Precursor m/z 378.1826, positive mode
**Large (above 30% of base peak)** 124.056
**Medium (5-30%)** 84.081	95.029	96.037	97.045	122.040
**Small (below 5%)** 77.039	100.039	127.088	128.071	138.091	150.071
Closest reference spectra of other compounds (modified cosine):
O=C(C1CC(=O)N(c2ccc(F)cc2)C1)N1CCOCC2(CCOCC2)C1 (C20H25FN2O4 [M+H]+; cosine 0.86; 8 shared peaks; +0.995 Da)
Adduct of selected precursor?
[M+H]+
Theoretical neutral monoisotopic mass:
377.1751
What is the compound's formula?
C19H24FN3O4
Peak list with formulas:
128.071 C6H10NO2+; 124.056 C7H7FN+; 122.040 C7H5FN+; 97.045 C6H6F+; 96.037 C6H5F+; 95.029 C6H4F+; 84.081 C5H10N+; 77.039 C6H5+
Can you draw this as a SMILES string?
CCOC(=O)NC1CCCN(C(=O)C2CC(=O)N(c3ccc(F)cc3)C2)C1
Identify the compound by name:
ethyl N-{1-[1-(4-fluorophenyl)-5-oxopyrrolidine-3-carbonyl]piperidin-3-yl}carbamate
Instrument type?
Bruker timsTOF Pro 2
Energy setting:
60 eV
CCS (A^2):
190.0
